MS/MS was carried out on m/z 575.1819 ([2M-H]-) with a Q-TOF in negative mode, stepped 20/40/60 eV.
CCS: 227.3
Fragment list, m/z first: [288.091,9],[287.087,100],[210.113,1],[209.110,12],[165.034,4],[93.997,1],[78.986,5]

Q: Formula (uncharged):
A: C12H17FN2O3S
Q: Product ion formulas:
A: 287.087 C12H16FN2O3S-, 165.034 C4H9N2O3S-, 78.986 CH3O2S-
Q: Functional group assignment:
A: amide, sulfonamide, benzene ring, aryl fluoride
Q: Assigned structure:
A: CC(NS(C)(=O)=O)C(=O)NCCc1ccc(F)cc1
